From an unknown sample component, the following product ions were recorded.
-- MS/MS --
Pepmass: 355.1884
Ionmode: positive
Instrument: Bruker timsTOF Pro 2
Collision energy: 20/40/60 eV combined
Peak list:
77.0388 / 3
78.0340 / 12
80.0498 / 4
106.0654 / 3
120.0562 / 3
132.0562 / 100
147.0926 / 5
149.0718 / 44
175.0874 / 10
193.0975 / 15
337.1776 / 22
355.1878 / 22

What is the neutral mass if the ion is [M+H]+? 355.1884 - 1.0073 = 354.1811 Da.
Taking C18H22N6O2 from the 51 candidates at 10 ppm (+2.0 ppm error, RDBE 11).
With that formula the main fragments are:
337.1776 C18H21N6O+, loss of water (H2O)
193.0975 C10H13N2O2+, loss of C8H10N4
175.0874 C10H11N2O+, loss of C8H12N4O
149.0718 C8H9N2O+, loss of C10H14N4O
147.0926 C9H11N2+, loss of C9H12N4O2
132.0562 C7H6N3+, loss of C11H17N3O2
106.0654 C7H8N+, loss of C11H15N5O2
78.0340 C5H4N+, loss of C13H19N5O2
Fragment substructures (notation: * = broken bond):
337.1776 *C(C)Cc1c(C(*)C)nn(C)c1C(=O)N(C)Cc1nnc2ccccn12
193.0975 *C(=O)c1c2c(nn1C)C(C)OC(C)C2
132.0562 *Cc1nnc2ccccn12
With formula C18H22N6O2, the structure that explains the spectrum is CC1Cc2c(nn(C)c2C(=O)N(C)Cc2nnc3ccccn23)C(C)O1.
